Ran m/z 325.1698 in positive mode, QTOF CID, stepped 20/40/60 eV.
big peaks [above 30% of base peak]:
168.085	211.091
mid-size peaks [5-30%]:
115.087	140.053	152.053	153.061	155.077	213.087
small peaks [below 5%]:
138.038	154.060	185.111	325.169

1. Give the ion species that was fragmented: [M+H]+
2. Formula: C15H24N4O2S
3. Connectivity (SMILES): CC(C)(C)c1csc(CCNC(=O)NCC(=O)NC2CC2)n1
